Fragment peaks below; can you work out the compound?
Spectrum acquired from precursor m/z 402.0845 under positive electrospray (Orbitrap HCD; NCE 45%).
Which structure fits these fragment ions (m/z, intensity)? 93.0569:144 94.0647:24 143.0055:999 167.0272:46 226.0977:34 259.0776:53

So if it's [M+H]+, the molecule itself is 402.0845 - 1.0073 = 401.0772 Da.
Formula: C20H17ClFN3OS, +1.8 ppm, RDBE 13 (one of 99 candidates at 5 ppm).
How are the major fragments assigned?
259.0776 C13H13N3OS+, loss of C7H5ClF
226.0977 C13H12N3O+, loss of C7H6ClFS
167.0272 C7H7N2OS+, loss of C13H11ClFN
143.0055 C7H5ClF+, loss of C13H13N3OS
93.0569 C6H7N+, loss of C14H11ClFN2OS
Portions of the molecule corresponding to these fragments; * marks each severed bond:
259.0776 *Sc1nc(=O)n(Cc2ccccn2)c2c1CCC2
226.0977 *c1nc(=O)n(Cc2ccccn2)c2c1CCC2
167.0272 *Sc1nc(=O)n(*)c2c1CCC2
143.0055 *Cc1c(F)cccc1Cl
Hence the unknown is O=c1nc(SCc2c(F)cccc2Cl)c2c(n1Cc1ccccn1)CCC2, corresponding to C20H17ClFN3OS.
